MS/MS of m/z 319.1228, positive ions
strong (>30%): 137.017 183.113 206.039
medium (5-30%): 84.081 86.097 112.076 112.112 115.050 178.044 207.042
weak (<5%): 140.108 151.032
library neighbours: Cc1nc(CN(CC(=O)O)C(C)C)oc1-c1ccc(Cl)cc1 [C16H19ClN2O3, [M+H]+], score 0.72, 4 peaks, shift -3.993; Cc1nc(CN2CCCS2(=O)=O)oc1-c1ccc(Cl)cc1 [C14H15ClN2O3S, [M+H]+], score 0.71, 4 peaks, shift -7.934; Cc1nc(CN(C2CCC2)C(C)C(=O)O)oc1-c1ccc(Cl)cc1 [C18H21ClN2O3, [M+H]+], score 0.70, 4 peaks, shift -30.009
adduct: [M+H]+
formula: C15H18N4O2S
smiles: CC(NC(=O)c1nc2cccnc2s1)C(=O)N1CCCCC1
name: N-[1-oxo-1-(piperidin-1-yl)propan-2-yl]-[1,3]thiazolo[5,4-b]pyridine-2-carboxamide
instrument: Bruker timsTOF Pro 2
collision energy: 40 eV
ccs: 185.5
